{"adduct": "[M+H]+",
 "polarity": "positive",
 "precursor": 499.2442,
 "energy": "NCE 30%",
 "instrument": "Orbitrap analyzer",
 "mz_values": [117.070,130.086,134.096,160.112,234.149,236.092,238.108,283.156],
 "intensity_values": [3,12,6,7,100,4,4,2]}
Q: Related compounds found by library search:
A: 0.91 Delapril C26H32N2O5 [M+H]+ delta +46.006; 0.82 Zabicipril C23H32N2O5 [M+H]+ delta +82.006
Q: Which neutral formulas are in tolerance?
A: C27H34N2O7 (+0.6 ppm), C28H32F6O (+2.4 ppm), C15H35ClF4N10S (-4.5 ppm); 124 CHNOPSFCl formulas within 5 ppm
Q: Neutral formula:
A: C27H34N2O7
Q: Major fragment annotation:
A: 238.108 C12H16NO4+; 234.149 C14H20NO2+; 160.112 C11H14N+; 134.096 C9H12N+; 130.086 C6H12NO2+
Q: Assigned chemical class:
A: Carboxylic acids and derivatives / Amino acids, peptides, and analogues
Q: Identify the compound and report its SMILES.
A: O(C)c1cc2c(cc1OC)CN(C(=O)C(C)NC(CCc1ccccc1)C(=O)OCC)C(C(=O)O)C2
Q: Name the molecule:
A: Moexipril
